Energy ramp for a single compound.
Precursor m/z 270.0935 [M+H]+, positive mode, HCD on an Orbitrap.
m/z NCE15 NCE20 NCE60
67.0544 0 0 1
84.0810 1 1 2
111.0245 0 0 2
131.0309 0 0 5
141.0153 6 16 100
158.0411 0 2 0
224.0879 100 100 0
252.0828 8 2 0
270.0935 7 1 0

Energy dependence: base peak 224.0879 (C12H12F2NO+) at low CE -> 141.0153 (C7H3F2O+) at high CE.
Question: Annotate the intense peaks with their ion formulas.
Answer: 224.0879 C12H12F2NO+, 141.0153 C7H3F2O+
Question: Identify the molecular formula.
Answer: C13H13F2NO3
Question: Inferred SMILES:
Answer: O=C(NC1(C(=O)O)CCCC1)c1cc(F)ccc1F
